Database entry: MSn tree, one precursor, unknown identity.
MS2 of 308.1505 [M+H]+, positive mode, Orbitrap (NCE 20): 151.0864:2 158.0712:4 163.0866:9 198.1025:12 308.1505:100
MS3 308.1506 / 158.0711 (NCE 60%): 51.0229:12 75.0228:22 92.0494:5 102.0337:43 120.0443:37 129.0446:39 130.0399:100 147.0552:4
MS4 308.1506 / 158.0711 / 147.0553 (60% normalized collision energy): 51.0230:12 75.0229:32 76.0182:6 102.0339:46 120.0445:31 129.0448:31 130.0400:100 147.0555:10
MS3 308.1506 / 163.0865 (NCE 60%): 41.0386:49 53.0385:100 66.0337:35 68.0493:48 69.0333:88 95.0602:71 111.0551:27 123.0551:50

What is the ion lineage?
C17H18N5O+, minus C8H10N2O gives C9H8N3+
C17H18N5O+, minus C8H7N3 gives C9H11N2O+
1. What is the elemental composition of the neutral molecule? C17H17N5O
2. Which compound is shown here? 6-methyl-2-{[1-(quinoxalin-2-yl)azetidin-3-yl]methyl}-2,3-dihydropyridazin-3-one
3. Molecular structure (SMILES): Cc1ccc(=O)n(CC2CN(c3cnc4ccccc4n3)C2)n1
